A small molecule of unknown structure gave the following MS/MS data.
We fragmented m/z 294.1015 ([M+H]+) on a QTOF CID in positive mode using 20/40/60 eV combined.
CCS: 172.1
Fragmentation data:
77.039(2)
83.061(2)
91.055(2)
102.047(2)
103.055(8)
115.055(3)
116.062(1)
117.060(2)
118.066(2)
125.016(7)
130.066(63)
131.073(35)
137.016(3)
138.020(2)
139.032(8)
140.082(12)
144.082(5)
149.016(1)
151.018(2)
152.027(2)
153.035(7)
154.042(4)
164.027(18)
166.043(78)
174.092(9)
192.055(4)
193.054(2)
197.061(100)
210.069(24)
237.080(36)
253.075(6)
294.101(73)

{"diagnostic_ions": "125.016 = chlorobenzyl", "formula": "C14H16ClN3O2", "rdbe": "8", "groups": "tertiary amine, benzene ring, morpholine, aryl chloride", "smiles": "Cc1nonc1CN1CCOC(c2ccc(Cl)cc2)C1"}
